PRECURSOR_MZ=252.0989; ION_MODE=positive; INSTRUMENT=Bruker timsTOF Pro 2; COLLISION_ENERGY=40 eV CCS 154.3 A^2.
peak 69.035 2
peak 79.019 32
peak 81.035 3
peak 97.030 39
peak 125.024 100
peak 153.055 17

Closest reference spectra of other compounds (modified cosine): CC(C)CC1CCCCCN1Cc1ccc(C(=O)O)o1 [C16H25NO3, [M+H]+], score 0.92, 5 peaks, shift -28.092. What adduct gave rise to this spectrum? [M+H]+. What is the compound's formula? C11H13N3O4. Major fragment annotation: 125.024 C6H5O3+; 97.030 C5H5O2+; 79.019 C5H3O+. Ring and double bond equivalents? 7. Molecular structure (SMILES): CCOC(=O)c1ccc(CNc2nnc(C)o2)o1.
